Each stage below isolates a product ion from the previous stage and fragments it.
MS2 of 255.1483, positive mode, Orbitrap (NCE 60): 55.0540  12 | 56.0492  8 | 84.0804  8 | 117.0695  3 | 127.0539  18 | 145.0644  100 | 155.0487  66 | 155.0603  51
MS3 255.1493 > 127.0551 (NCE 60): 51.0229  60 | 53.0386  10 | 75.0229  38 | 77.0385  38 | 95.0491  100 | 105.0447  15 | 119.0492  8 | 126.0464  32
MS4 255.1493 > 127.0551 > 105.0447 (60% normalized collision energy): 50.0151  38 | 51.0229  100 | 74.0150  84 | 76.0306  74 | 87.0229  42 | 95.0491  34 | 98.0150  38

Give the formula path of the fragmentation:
C16H19N2O+ -(C6H12N2O)-> C10H7+
1. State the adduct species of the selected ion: [M+H]+
2. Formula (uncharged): C16H18N2O
3. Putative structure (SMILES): O=C(NC1CCNCC1)c1ccc2ccccc2c1
